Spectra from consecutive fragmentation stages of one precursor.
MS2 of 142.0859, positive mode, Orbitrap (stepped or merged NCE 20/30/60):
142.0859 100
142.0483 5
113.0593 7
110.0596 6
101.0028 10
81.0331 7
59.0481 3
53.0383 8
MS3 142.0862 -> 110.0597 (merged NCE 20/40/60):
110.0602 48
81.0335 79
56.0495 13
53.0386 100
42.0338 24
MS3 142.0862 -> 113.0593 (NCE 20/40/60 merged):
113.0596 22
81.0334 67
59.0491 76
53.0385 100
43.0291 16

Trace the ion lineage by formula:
C7H12NO2+ -(CH4O)-> C6H8NO+
C7H12NO2+ -(CH3N)-> C6H9O2+
How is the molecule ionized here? [M+H]+
State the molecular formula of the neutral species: C7H11NO2
What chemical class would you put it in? Alkaloids and derivatives
Known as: Guvacoline
Proposed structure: COC(=O)C1=CCCNC1
